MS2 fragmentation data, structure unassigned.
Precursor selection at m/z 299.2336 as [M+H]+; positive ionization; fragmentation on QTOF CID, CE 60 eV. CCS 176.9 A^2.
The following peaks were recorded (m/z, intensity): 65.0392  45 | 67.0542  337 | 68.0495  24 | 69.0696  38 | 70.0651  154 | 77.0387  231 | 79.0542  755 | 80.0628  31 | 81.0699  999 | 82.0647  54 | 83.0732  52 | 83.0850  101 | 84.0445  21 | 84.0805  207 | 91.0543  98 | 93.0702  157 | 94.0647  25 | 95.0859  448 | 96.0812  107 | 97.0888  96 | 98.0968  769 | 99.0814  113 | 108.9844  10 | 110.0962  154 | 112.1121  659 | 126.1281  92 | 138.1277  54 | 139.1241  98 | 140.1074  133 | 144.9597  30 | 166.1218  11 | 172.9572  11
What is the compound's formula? C16H30N2O3
What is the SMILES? CC(OCC1CCCCO1)C(=O)N1CCCC(C)C1CN
